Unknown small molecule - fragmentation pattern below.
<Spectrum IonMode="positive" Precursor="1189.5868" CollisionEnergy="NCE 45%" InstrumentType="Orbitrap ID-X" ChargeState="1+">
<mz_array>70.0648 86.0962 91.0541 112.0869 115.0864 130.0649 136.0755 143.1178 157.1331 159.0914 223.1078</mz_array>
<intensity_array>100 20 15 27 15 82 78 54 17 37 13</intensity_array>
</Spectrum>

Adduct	[M+Na]+
Formula	C56H78N16O12
Name	Alarelin
Smiles	CCNC(=O)C1CCCN1C(=O)C(CCCN=C(N)N)NC(=O)C(CC(C)C)NC(=O)C(C)NC(=O)C(Cc1ccc(O)cc1)NC(=O)C(CO)NC(=O)C(Cc1c[nH]c2ccccc12)NC(=O)C(Cc1cnc[nH]1)NC(=O)C1CCC(=O)N1
